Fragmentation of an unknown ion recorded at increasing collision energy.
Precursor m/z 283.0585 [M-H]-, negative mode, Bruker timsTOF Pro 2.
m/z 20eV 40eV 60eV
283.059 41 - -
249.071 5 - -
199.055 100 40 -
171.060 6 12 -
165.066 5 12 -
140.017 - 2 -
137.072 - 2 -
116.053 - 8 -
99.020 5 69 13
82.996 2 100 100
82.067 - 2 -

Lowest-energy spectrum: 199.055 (C8H11N2O2S-) on top. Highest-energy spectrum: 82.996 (C4H3S-) on top.
Q: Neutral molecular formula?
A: C12H16N2O2S2
Q: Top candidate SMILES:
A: O=C(CNC(=O)c1cccs1)NCC1CCCS1
Q: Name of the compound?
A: N-[(thiolan-2-yl)methyl]-2-[(thiophen-2-yl)formamido]acetamide
